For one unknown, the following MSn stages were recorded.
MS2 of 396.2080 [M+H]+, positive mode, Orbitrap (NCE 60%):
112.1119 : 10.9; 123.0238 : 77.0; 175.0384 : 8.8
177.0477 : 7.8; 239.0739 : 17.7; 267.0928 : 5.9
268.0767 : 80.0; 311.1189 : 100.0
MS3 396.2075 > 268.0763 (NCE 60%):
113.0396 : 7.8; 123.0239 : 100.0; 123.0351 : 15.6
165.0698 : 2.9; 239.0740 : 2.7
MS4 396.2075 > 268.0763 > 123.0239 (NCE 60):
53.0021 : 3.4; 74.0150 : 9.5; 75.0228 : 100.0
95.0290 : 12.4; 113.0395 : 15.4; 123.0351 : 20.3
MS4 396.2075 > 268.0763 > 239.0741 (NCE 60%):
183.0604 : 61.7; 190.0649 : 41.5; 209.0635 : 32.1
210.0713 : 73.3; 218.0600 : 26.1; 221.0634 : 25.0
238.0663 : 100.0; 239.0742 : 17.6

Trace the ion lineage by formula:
C23H27FN3O2+ -(C7H16N2)-> C16H11FNO2+ -(C9H7NO)-> C7H4FO+
C23H27FN3O2+ -(C7H16N2)-> C16H11FNO2+ -(CHO)-> C15H10FNO+
Deduce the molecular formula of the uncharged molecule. C23H26FN3O2. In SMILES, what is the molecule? O=C(NCCN1CCCCC1)c1ccc2c(c1)N(C(=O)c1ccc(F)cc1)CC2.
